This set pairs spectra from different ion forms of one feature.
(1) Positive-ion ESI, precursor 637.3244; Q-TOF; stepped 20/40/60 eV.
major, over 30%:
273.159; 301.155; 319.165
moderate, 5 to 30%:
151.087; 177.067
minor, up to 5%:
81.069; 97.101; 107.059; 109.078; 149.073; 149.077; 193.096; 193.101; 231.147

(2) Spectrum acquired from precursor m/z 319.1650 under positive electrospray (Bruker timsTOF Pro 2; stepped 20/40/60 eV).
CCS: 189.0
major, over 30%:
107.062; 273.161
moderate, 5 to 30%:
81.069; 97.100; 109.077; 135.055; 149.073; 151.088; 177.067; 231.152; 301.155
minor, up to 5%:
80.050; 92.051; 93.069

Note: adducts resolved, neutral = 318.1586 from 637.3244 as [2M+H]+, 318.1577 from 319.1650 as [M+H]+.
Predicted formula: C17H22N2O4
Annotated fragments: from the [2M+H]+ precursor, 319.165 C17H23N2O4+; 301.155 C17H21N2O3+; 273.159 C16H21N2O2+; 177.067 C9H9N2O2+; 151.087 C8H11N2O+
Structure, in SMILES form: CC(=O)Nc1ccc(NC(=O)CC2(C(=O)O)CCCCC2)cc1
